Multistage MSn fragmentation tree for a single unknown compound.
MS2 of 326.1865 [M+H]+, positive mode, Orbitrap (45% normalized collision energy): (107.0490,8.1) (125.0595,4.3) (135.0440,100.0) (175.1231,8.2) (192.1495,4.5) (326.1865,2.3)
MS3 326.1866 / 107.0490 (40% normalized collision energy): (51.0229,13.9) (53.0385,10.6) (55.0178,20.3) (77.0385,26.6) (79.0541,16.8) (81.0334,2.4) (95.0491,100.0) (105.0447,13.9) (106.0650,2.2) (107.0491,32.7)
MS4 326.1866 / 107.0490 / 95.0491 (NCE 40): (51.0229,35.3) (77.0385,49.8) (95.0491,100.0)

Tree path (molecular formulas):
C19H24N3O2+, minus C12H17N3O gives C7H7O+, minus C gives C6H7O+
Question: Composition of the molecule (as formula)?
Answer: C19H23N3O2
Question: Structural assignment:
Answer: Cc1ccc(O)cc1C(=O)N1CCCC2c3ncn(C)c3CCC21
